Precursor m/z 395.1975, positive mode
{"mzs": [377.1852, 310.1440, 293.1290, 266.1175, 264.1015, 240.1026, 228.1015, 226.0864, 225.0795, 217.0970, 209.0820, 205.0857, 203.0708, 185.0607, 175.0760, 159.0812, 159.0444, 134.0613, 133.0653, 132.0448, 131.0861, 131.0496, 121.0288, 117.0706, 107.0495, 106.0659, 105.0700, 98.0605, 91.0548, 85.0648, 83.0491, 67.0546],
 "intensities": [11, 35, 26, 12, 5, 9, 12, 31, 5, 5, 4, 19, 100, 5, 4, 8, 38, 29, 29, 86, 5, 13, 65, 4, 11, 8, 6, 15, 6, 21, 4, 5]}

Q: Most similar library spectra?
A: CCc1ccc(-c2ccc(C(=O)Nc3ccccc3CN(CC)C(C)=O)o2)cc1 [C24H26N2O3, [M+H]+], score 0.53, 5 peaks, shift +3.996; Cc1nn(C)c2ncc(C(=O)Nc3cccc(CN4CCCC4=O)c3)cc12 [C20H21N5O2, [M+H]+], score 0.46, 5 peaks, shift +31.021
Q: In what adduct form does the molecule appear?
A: [M+H]+
Q: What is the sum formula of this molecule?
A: C23H26N2O4
Q: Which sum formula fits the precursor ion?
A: C23H27N2O4+
Q: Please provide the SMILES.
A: O=C(Nc1cccc(CN2CCCC2=O)c1)c1ccc(OCC2CCCO2)cc1
Q: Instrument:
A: Bruker timsTOF Pro 2
Q: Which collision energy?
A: 40 eV
Q: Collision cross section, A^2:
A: 204.5
